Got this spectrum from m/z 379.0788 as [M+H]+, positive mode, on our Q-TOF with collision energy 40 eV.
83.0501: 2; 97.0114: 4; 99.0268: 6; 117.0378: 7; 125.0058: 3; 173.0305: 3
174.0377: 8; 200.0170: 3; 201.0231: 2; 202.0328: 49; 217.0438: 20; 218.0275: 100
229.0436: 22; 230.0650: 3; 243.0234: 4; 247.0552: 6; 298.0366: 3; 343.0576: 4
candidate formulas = C9H18Cl2F2N8S (-1.3 ppm), C17H18N2O4S2 (+1.9 ppm), C10H19FN2O10S (-7.7 ppm); 178 CHNOPSFCl formulas within 10 ppm
formula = C17H18N2O4S2
smiles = O=C(O)c1csc(-c2cccc(CNC(=O)C3(O)CCSCC3)c2)n1
